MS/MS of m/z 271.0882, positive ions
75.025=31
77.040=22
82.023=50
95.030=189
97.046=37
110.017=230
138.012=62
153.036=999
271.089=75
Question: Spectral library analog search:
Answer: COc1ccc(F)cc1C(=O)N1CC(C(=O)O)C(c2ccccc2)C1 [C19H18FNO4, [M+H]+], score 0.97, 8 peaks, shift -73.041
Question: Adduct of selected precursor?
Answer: [M+H]+
Question: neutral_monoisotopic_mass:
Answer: 270.0805
Question: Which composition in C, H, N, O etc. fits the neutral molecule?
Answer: C15H11FN2O2
Question: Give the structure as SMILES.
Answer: COc1ccc(F)cc1C(=O)Nc1ccc(C#N)cc1
Question: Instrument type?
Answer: Bruker timsTOF Pro 2
Question: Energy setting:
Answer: 20/40/60 eV combined
Question: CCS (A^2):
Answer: 164.2
